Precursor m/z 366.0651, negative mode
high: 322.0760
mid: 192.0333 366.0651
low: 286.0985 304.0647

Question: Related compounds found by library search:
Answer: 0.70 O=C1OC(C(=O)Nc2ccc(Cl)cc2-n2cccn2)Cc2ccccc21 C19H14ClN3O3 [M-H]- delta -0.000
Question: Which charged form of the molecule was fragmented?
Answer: [M-H]-
Question: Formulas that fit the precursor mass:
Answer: C19H14ClN3O3 (0.0 ppm), C14H15Cl2N7O (+2.4 ppm), C16H15ClFN3O4 (-3.1 ppm), C18H19Cl2NO3 (-5.0 ppm); 133 CHNOPSFCl formulas within 10 ppm
Question: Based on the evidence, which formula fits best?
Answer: C19H14ClN3O3
Question: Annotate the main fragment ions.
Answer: 322.0760 C18H13ClN3O-, 192.0333 C9H7ClN3-
Question: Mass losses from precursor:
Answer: CO2 (carbon dioxide) to 322.0760
Question: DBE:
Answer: 14
Question: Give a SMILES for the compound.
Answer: c1cccc2c1C(=O)OC(C(=O)Nc1ccnn1-c1ccc(Cl)cc1)C2
Question: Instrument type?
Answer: Bruker timsTOF Pro 2
Question: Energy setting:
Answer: 20 eV
Question: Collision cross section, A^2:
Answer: 179.7
